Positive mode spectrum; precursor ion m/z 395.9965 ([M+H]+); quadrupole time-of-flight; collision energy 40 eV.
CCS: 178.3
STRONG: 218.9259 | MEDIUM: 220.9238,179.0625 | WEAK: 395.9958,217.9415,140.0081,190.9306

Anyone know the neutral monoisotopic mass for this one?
394.9881
Deduce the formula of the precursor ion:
C16H10BrF3N3O+
Major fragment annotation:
218.9259 C7H2BrF2O+
The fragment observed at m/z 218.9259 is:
C7H2BrF2O+
Identify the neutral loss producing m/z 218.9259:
C9H8FN3
Which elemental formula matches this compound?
C16H9BrF3N3O
double_bond_equivalents:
12
Substructures:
amide; benzene ring; pyrazole; aryl fluoride; aryl bromide
What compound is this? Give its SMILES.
O=C(Nc1ccnn1-c1cccc(F)c1)c1c(F)cc(Br)cc1F
